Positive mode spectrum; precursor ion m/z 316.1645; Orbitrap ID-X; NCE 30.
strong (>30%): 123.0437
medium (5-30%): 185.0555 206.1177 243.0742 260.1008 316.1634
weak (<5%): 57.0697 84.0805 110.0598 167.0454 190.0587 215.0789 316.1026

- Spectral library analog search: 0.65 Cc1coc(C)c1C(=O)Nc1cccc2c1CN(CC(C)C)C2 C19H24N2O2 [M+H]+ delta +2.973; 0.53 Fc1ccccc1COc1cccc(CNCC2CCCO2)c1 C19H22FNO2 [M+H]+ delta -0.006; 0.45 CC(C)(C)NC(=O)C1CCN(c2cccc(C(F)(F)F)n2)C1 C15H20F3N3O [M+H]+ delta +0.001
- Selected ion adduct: [M+H]+
- Formula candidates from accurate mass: C9H25N5O5S (-1.3 ppm), C10H18FN9O2 (+1.5 ppm), C17H21N3O3 (-3.4 ppm), C8H23FN7O3P (-3.7 ppm), C15H20F3N3O (+4.4 ppm); 16 CHNOPSFCl formulas within 5 ppm
- Assigned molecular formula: C17H21N3O3
- What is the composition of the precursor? C17H22N3O3+
- Characteristic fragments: 57.0697 = butyl cation
- Moieties: amide, piperidine, furan
- Structure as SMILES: Cc1oc(C)cc1C(=O)N1CCCC(Oc2ccc(C)nn2)C1
